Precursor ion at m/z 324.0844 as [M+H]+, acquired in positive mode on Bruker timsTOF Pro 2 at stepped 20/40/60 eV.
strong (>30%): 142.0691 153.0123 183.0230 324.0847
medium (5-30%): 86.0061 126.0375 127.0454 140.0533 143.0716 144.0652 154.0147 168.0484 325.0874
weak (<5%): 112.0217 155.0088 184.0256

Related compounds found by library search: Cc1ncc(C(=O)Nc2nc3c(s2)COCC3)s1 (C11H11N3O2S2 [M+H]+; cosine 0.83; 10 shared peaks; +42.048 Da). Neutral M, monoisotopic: 323.0762. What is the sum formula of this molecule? C14H17N3O2S2. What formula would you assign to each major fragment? 183.0230 C7H7N2O2S+, 153.0123 C6H5N2OS+, 142.0691 C7H12NS+. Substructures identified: amide, thiazole. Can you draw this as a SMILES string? CC(C)(C)c1ncsc1C(=O)Nc1nc2c(s1)COCC2.
